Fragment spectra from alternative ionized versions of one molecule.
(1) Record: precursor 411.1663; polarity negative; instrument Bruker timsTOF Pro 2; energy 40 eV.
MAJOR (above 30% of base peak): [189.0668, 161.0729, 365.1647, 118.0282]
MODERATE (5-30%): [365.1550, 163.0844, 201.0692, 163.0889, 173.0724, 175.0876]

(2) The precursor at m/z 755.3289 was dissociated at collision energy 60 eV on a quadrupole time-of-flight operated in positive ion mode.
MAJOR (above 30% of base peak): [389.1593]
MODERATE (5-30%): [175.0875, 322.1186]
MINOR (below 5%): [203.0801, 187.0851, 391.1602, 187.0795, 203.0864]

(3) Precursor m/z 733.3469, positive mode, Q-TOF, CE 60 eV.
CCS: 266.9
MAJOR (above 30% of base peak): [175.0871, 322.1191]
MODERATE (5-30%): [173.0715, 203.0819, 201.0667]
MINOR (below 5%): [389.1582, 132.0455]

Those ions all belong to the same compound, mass 366.1681 from 411.1663 as [M+HCOO]-, 366.1698 from 755.3289 as [2M+Na]+, 366.1698 from 733.3469 as [2M+H]+.
Formula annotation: C20H22N4O3. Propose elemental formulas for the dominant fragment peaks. from the [2M+H]+ precursor, 322.1191 C18H16N3O3+; 203.0819 C11H11N2O2+; 201.0667 C11H9N2O2+; 175.0871 C10H11N2O+; 173.0715 C10H9N2O+. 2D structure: c12ccccc1n(CC(=O)Nc1cccc(C(=O)NCC)c1)c(=O)n2CC. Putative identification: N-ethyl-3-[2-(3-ethyl-2-oxo-2,3-dihydro-1H-1,3-benzodiazol-1-yl)acetamido]benzamide.
